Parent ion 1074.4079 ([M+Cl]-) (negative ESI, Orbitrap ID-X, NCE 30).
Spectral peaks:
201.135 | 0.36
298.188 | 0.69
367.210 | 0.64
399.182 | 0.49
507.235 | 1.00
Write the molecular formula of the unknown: C46H65N13O11S2. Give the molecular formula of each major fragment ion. 201.135 C8H17N4O2-. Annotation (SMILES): NCCCCC(NC(=O)C1CCCN1C(=O)C1CSSCC(N)C(=O)NC(Cc2ccccc2)C(=O)NC(Cc2ccccc2)C(=O)NC(CCC(N)=O)C(=O)NC(CC(N)=O)C(=O)N1)C(=O)NCC(N)=O. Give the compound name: Felypressin.
